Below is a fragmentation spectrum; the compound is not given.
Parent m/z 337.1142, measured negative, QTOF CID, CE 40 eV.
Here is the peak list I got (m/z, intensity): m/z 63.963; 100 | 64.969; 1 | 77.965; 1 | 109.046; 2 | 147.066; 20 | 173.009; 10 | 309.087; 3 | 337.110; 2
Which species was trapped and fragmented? [M-H]-
Neutral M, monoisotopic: 338.1213
Write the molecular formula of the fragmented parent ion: C15H18FN4O2S-
Fragment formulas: 173.009 C7H6FO2S-; 147.066 C7H7N4-; 63.963 O2S-
Calculated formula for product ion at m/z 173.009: C7H6FO2S-
Q: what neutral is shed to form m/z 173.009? C8H12N4
State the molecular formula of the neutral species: C15H19FN4O2S
What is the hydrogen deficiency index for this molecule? 8
Anyone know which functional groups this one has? sulfonamide, benzene ring, aryl fluoride
Output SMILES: Cn1c(CNS(=O)(=O)Cc2ccc(F)cc2)nnc1C1CCC1
